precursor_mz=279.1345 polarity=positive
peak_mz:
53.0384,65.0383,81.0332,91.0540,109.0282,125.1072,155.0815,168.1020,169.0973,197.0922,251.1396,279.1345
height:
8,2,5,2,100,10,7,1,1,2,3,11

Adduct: [M+H]+
Which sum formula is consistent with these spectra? C14H18N2O4
MS2 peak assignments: 155.0815 C7H11N2O2+, 125.1072 C7H13N2+, 109.0282 C6H5O2+, 81.0332 C5H5O+, 53.0384 C4H5+
Annotation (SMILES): CCCN(C(=O)c1occc1C)C1CC(=O)N(C)C1=O
Which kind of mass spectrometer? Orbitrap ID-X
CE: merged NCE 15/20/60
